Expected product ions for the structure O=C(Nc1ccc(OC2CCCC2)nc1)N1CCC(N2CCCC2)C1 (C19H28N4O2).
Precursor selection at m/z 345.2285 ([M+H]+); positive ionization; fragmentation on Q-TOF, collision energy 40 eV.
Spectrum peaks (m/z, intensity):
strong (>30%): 137.035 [C6H5N2O2+] 139.087 [C7H11N2O+] 113.108 [C6H13N2+] 141.139 [C8H17N2+]
medium (5-30%): 167.118 [C9H15N2O+] 124.112 [C8H14N+] 119.024 [C6H3N2O+] 70.066 [C4H8N+]
weak (<5%): 96.081 [C6H10N+] 112.112 [C7H14N+] 84.081 [C5H10N+] 72.082 [C4H10N+] 82.066 [C5H8N+] 109.040 [C5H5N2O+]
CCS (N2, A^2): 195.7
